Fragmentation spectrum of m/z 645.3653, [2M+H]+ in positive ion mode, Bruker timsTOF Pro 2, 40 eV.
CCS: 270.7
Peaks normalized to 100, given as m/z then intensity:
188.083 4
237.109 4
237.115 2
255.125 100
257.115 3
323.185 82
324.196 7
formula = C19H22N4O
smiles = O=C(Nc1cccc(NC2CCCC2)c1)c1ccnc(C2CC2)n1
